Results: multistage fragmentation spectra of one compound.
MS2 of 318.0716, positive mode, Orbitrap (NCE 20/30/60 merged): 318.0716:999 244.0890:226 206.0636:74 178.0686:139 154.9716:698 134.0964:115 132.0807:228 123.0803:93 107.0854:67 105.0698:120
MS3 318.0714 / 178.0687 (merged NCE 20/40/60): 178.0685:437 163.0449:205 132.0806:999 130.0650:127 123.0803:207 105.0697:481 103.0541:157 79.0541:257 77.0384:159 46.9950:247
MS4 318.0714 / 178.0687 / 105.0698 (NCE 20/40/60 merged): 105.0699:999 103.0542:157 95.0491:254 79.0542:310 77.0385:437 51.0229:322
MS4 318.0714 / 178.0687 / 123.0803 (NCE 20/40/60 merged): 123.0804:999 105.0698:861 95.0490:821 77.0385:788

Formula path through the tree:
C17H17ClNOS+, minus C7H5ClO gives C10H12NS+, minus C2H3NS gives C8H9+
Which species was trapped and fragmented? [M+H]+
Identify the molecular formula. C17H16ClNOS
Structural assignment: Cc1cc(C)cc(N2C(=O)CSC2c2ccccc2Cl)c1
Compound: 2-(2-chlorophenyl)-3-(3,5-dimethylphenyl)-1,3-thiazolidin-4-one
